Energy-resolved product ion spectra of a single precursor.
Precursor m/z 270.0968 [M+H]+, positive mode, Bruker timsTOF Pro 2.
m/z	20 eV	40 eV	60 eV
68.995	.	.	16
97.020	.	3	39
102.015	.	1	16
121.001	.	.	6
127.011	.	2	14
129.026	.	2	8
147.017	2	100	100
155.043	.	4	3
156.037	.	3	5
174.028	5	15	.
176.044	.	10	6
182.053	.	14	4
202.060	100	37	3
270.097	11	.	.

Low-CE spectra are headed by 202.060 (C8H7F3N3+); high-CE spectra are headed by 147.017 (C5H2F3N2+).
1. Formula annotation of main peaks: 202.060 C8H7F3N3+, 182.053 C8H6F2N3+, 176.044 C6H5F3N3+, 174.028 C6H3F3N3+, 147.017 C5H2F3N2+, 127.011 C5HF2N2+, 68.995 CF3+
2. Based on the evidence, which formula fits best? C11H10F3N5
3. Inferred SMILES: FC(F)(F)c1ccnc(N2CC(n3cccn3)C2)n1
4. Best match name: 2-[3-(1H-pyrazol-1-yl)azetidin-1-yl]-4-(trifluoromethyl)pyrimidine
